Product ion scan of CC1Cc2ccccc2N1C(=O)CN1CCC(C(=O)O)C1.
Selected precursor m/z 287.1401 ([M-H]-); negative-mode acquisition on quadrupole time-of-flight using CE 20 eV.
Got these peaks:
126.056 68 C6H8NO2-
132.081 12 C9H10N-
154.051 28 C7H8NO3-
287.140 100 C16H19N2O3-
